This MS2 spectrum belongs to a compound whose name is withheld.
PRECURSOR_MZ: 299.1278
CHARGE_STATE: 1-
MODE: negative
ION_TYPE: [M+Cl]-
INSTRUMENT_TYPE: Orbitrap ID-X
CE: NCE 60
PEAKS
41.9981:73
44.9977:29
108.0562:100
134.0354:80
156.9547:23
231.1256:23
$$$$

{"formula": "C13H20N4O2", "smiles": "COC1(C)CCCN(C(=O)Nc2ccnnc2C)C1", "name": "3-methoxy-3-methyl-N-(3-methylpyridazin-4-yl)piperidine-1-carboxamide"}
